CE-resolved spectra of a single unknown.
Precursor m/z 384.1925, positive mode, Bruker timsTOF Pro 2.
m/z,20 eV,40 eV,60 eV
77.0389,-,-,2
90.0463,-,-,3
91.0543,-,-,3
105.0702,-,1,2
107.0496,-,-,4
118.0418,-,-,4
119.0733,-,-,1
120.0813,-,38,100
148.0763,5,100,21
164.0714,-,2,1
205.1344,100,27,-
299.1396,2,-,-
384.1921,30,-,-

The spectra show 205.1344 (C12H17N2O+) as the strongest signal at low energy, with 120.0813 (C8H10N+) taking its place at high energy.
1. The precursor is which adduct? [M+H]+
2. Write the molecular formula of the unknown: C21H25N3O4
3. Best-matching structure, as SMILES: c1cc(CN(C)C(C)C(=O)Nc2ccc3c(c2)OCCO3)ccc1C(=O)NC
